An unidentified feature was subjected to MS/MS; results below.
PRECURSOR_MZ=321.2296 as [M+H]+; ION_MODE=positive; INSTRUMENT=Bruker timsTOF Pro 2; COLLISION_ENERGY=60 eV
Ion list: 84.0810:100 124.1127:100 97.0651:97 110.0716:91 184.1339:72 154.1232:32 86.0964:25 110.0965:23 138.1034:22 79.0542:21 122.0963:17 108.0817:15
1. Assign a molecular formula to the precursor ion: C17H29N4O2+
2. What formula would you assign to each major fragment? 184.1339 C10H18NO2+; 154.1232 C9H16NO+; 124.1127 C8H14N+; 110.0965 C7H12N+; 110.0716 C5H8N3+; 97.0651 C6H9O+; 86.0964 C5H12N+; 84.0810 C5H10N+
3. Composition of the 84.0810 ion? C5H10N+
4. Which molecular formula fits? C17H28N4O2
5. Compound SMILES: CC1CN(Cc2nnc(C3CCC3)n2C)CC2(CCOCC2)O1
